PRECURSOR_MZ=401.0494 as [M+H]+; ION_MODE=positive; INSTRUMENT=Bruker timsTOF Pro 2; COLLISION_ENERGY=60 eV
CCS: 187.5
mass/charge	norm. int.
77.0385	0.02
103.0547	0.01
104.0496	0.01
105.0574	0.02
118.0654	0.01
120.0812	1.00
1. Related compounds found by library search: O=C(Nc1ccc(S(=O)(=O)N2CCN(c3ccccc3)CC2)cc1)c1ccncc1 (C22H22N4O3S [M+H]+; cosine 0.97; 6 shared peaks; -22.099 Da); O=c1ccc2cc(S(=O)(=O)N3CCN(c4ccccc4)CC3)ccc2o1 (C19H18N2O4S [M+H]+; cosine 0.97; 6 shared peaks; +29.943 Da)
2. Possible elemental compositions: C13H13FN6O4S2 (-0.6 ppm), C17H18Cl2N2O3S (+1.5 ppm), C19H14FN2O3PS (-6.4 ppm), C13H14F2O12 (-8.0 ppm); 262 CHNOPSFCl formulas within 10 ppm
3. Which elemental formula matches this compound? C17H18Cl2N2O3S
4. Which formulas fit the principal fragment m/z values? 120.0812 C8H10N+
5. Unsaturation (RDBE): 9
6. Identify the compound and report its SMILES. COc1c(S(=O)(=O)N2CCN(c3ccccc3)CC2)ccc(Cl)c1Cl
7. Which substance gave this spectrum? 1-(3,4-dichloro-2-methoxybenzenesulfonyl)-4-phenylpiperazine
